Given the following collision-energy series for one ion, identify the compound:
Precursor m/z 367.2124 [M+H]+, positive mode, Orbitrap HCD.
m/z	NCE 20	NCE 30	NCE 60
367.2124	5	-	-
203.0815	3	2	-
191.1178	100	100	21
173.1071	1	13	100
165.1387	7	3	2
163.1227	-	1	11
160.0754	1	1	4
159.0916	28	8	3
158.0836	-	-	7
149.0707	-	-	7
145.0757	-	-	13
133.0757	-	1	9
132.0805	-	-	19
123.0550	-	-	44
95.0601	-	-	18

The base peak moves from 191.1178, C11H15N2O+, at the lowest energy to 173.1071, C11H13N2+, at the highest.
Q: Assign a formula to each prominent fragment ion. 191.1178 C11H15N2O+, 173.1071 C11H13N2+, 163.1227 C10H15N2+, 159.0916 C10H11N2+, 145.0757 C9H9N2+, 132.0805 C9H10N+, 123.0550 C6H7N2O+, 95.0601 C5H7N2+. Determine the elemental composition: C21H26N4O2. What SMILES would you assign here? Cn1cc(C(=O)NCCC2C(=O)Nc3ccccc32)c(C2CCCCC2)n1.
